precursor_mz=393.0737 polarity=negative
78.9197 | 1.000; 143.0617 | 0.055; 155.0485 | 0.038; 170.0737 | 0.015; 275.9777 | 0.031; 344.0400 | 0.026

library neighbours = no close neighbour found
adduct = [M-H]-
neutral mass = 394.0805
formula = C17H20BrFN4O
diagnostic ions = 78.9197 = bromide
smiles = Cc1cc(NC(=O)CC2CCNCC2F)n(-c2cccc(Br)c2)n1
instrument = Bruker timsTOF Pro 2
collision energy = 60 eV
ccs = 188.4
